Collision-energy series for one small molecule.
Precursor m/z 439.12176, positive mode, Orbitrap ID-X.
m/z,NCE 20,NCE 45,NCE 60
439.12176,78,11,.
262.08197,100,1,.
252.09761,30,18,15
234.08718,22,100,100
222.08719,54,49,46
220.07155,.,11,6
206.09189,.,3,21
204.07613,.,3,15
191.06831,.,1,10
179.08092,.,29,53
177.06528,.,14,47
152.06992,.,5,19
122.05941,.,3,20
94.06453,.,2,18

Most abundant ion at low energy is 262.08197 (C12H12N3O4+); at high energy it is 234.08718 (C11H12N3O3+).
{"adduct": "[M+H]+", "fragments": "262.08197 C12H12N3O4+, 234.08718 C11H12N3O3+, 222.08719 C10H12N3O3+, 220.07155 C10H10N3O3+, 206.09189 C10H12N3O2+, 204.07613 C10H10N3O2+, 152.06992 C8H10NO2+, 122.05941 C7H8NO+", "formula": "C19H17F3N4O5", "smiles": "COc1c(C)cnc2c1c(=O)n(CC(=O)Nc1ccc(OC(F)(F)F)cc1)c(=O)n2C"}
